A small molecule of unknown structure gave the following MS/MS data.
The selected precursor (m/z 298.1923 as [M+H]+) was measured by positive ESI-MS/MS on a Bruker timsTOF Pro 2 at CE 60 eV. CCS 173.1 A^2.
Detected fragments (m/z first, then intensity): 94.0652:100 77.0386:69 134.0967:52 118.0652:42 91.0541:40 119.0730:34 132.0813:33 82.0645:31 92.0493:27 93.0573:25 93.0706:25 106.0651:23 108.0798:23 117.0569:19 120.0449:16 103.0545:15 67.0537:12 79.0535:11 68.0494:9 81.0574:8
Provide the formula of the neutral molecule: C18H23N3O
What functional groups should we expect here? amide; tertiary amine; benzene ring; pyrrolidine
Any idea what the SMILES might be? Cn1cccc1C1CCCN1CCC(=O)Nc1ccccc1
